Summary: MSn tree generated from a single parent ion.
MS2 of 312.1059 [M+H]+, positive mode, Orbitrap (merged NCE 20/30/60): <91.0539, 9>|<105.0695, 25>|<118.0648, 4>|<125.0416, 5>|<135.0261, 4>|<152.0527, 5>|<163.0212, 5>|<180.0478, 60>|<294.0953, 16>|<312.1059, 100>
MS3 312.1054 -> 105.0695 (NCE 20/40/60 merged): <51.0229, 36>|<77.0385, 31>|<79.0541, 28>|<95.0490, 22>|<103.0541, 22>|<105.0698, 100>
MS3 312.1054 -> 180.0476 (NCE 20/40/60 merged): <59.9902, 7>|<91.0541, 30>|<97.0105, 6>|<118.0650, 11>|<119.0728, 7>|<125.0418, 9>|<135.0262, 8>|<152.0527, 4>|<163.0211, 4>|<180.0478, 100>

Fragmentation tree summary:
C18H18NO2S+ -(C10H9NO2S)-> C8H9+
C18H18NO2S+ -(C9H8O)-> C9H10NOS+
1. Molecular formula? C18H17NO2S
2. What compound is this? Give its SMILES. O=c1oc(CCc2ccccc2)nc2sc3c(c12)CCCC3
3. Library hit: 2-(2-phenylethyl)-5,6,7,8-tetrahydro-4H-[1]benzothieno[2,3-d][1,3]oxazin-4-one
